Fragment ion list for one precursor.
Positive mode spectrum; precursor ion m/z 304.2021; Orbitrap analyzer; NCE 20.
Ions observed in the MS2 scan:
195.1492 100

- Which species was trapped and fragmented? [M+H]+
- Neutral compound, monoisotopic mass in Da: 303.1947
- What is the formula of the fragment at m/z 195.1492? C11H19N2O+
- Molecular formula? C17H25N3O2
- Identify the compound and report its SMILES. C1CCNC(=O)C1N1CCC(COc2ccncc2C)CC1
- Putative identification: 4-{[(3-methylpyridin-4-yl)oxy]methyl}-[1,3'-bipiperidine]-2'-one
